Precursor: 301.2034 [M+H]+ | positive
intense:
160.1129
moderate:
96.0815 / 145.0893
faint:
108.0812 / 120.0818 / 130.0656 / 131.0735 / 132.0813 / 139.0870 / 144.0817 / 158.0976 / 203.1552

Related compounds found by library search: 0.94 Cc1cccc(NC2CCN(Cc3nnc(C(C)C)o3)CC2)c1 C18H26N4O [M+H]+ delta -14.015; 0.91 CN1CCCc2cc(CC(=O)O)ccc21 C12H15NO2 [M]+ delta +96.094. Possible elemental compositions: C14H25FN4O2 (-0.1 ppm), C17H24N4O (+3.7 ppm), C16H28O5 (+8.2 ppm); 11 CHNOPSFCl formulas within 10 ppm. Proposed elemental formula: C17H24N4O. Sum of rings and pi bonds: 8. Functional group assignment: tertiary amine; aniline nitrogen; benzene ring; piperidine. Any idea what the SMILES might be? CCc1nnc(CN2CCC(Nc3cccc(C)c3)CC2)o1. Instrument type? Bruker timsTOF Pro 2. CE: 40 eV. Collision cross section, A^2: 174.3.
